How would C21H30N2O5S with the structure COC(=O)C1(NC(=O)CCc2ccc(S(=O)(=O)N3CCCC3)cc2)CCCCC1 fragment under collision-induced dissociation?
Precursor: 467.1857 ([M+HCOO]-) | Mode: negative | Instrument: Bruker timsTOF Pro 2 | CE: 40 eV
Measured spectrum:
[108.082,9.2; 152.072,4.8; 248.074,3.0; 255.126,10.0; 275.098,19.1; 275.107,2.7; 345.164,44.1; 361.157,3.4; 389.155,100.0]
CCS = 201.2
